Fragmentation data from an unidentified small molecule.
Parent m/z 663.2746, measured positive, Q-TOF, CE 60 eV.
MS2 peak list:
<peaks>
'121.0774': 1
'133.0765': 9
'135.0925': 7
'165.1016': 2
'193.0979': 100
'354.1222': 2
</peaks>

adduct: [2M+H]+
precursor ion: C34H37F2N6O6+
fragments: 133.0765 C8H9N2+
formula: C17H18FN3O3
rdbe: 10
name: N-(3-fluorophenyl)-2-{[3-(2-methoxyacetamido)phenyl]amino}acetamide
smiles: COCC(=O)Nc1cccc(NCC(=O)Nc2cccc(F)c2)c1
